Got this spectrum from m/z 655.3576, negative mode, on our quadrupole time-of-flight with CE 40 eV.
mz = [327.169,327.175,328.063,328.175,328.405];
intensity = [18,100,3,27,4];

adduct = [2M-H]-
formula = C16H28N2O3S
